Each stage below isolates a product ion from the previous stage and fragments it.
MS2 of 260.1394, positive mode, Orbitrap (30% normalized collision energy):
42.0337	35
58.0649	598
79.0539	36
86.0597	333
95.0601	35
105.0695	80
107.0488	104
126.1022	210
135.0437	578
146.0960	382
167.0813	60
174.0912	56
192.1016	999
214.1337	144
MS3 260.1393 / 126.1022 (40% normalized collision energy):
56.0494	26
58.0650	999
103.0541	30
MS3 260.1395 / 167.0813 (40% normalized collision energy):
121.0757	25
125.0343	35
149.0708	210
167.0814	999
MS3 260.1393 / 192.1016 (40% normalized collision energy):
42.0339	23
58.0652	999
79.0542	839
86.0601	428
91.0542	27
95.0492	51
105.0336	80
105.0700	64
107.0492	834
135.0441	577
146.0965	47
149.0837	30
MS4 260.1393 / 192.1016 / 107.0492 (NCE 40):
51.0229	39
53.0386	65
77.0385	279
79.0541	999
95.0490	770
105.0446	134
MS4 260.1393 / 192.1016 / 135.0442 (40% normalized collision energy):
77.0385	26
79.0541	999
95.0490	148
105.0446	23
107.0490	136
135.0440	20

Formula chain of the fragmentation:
C14H18N3O2+, minus C8H6O2 gives C6H12N3+
C14H18N3O2+, minus C6H7N gives C8H11N2O2+
C14H18N3O2+, minus C3H4N2 gives C11H14NO2+, minus C4H7NO gives C7H7O+
C14H18N3O2+, minus C3H4N2 gives C11H14NO2+, minus C3H7N gives C8H7O2+
ADDUCT	[M+H]+
FORMULA	C14H17N3O2
SMILES	CN(CCn1cccn1)C(C(=O)O)c1ccccc1
